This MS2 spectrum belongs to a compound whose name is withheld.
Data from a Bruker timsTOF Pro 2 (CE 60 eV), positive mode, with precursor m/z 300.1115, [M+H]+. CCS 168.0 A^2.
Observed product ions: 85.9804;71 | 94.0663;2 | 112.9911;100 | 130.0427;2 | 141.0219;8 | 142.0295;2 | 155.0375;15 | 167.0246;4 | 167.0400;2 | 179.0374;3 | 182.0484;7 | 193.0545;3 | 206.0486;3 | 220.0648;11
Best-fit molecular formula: C13H18ClN3O3
Structure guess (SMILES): CC(C)c1ncc(Cl)c(C(=O)NCC(C)(C)C(=O)O)n1
